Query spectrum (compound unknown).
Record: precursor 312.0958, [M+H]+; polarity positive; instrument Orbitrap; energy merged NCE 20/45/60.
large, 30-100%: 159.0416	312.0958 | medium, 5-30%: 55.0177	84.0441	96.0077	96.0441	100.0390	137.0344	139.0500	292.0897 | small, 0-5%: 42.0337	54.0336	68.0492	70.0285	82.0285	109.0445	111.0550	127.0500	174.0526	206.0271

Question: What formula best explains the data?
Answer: C14H12F3N3O2
Question: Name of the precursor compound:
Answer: 2-METHOXY-N-{[4-(TRIFLUOROMETHYL)PHENYL]METHYL}PYRIMIDINE-5-CARBOXAMIDE
Question: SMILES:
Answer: COc1ncc(C(=O)NCc2ccc(C(F)(F)F)cc2)cn1
